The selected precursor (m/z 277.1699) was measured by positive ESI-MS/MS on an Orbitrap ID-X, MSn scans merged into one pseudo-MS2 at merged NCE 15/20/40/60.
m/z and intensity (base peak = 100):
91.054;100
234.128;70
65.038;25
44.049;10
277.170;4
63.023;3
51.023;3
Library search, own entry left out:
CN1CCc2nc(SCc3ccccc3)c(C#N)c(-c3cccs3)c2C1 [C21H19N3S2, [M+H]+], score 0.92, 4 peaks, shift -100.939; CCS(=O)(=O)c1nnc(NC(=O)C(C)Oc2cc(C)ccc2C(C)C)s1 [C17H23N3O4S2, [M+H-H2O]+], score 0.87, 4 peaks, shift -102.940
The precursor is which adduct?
[M+H]+
Formulas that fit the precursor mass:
C19H20N2 (-0.1 ppm), C9H18F2N8 (+1.4 ppm), C6H19F3N8O (-2.8 ppm); 6 CHNOPSFCl formulas within 5 ppm
Molecular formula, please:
C19H20N2
rdbe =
11
Notes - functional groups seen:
tertiary amine, benzene ring, indole
Compound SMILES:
CN1CCc2c(c3ccccc3n2Cc2ccccc2)C1
Compound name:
Mebhydrolin
